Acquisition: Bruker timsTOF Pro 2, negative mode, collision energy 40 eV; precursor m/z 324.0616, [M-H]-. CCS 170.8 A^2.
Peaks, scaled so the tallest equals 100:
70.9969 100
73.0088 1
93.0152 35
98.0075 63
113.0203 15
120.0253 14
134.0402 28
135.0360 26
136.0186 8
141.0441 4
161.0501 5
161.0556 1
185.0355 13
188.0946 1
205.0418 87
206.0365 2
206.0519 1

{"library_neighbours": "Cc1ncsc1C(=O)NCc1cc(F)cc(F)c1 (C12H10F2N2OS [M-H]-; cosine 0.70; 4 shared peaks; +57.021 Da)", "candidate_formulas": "C14H13F2N3O2S (-2.4 ppm), C10H14F6NO2P (+6.9 ppm), C15H16ClNO5 (-8.7 ppm), C22H12ClN (+9.4 ppm); 75 CHNOPSFCl formulas within 10 ppm", "formula": "C14H13F2N3O2S", "groups": "amide, benzene ring, thiazole, aryl fluoride", "smiles": "Cc1ncsc1C(=O)NCCNC(=O)c1ccc(F)cc1F"}
